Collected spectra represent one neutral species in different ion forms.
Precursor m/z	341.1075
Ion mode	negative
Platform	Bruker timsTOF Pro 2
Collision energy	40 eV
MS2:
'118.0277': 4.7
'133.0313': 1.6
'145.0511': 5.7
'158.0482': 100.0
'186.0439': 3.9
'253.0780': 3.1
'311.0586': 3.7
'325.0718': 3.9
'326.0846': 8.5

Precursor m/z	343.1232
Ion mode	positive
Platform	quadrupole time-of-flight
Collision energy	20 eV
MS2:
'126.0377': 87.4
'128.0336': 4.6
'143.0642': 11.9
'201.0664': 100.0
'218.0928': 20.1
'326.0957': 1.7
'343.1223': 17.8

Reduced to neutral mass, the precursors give 342.1148 from 341.1075 as [M-H]-, 342.1159 from 343.1232 as [M+H]+.
formula	C17H18N4O2S
fragments	from the [M+H]+ precursor, 218.0928 C11H12N3O2+; 201.0664 C11H9N2O2+; 143.0642 C6H11N2S+; 126.0377 C6H8NS+
smiles	c1(C)nc(C(C)NC(=O)c2c[nH]nc2-c2ccc(OC)cc2)cs1
